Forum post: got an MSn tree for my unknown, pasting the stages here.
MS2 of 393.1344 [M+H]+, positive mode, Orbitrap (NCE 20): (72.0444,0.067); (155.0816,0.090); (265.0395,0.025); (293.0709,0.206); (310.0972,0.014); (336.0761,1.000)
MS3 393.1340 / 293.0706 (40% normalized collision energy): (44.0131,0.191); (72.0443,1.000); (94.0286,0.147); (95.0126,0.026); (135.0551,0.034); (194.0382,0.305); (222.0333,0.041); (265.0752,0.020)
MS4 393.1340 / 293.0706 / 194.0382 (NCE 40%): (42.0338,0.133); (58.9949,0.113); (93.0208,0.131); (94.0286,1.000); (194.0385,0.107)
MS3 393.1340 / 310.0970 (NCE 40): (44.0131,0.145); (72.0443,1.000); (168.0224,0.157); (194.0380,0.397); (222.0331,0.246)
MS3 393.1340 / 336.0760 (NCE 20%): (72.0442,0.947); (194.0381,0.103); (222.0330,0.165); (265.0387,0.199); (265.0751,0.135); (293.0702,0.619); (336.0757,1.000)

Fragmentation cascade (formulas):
C16H21N6O4S+, minus C4H8N2O gives C12H13N4O3S+, minus C4H5NO2 gives C8H8N3OS+
C16H21N6O4S+, minus C4H5NO gives C12H16N5O3S+
C16H21N6O4S+, minus C3H7N gives C13H14N5O4S+
Determine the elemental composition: C16H20N6O4S
Structure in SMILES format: CC(Sc1nnc(-c2ccco2)n1CCC(N)=O)C(=O)NC(=O)NC1CC1
